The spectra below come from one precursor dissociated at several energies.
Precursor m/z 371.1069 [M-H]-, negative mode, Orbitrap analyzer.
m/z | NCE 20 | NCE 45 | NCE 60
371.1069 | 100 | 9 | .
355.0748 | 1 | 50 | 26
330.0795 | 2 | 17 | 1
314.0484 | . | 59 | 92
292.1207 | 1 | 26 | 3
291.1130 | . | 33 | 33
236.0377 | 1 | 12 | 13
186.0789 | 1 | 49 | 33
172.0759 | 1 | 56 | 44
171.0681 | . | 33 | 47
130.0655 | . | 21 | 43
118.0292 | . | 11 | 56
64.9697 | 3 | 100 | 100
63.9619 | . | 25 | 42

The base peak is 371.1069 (C19H19N2O4S-) when the collision energy is low and 64.9697 (HO2S-) when it is high.
Question: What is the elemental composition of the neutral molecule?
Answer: C19H20N2O4S
Question: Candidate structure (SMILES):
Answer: COc1ccc(CNS(=O)(=O)c2ccc(-c3c(C)noc3C)cc2)cc1
Question: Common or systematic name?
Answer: 4-(3,5-DIMETHYL-1,2-OXAZOL-4-YL)-N-[(4-METHOXYPHENYL)METHYL]BENZENE-1-SULFONAMIDE
